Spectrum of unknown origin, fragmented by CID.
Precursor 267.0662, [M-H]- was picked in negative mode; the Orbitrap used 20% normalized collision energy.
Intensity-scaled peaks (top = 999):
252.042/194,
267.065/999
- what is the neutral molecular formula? C16H12O4
- Give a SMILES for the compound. COc1ccc(-c2coc3cc(O)ccc3c2=O)cc1
- Identify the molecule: formononetin
- Most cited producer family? Fabaceae
